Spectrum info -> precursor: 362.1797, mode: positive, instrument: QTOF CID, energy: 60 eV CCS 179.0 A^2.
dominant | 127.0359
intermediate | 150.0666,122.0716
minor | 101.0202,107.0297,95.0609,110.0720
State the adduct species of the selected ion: [M+H]+
Q: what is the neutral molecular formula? C18H21F2N5O
2D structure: O=C(NCC1CN(Cc2ccc(F)c(F)c2)C1)C1CCc2nncn2C1
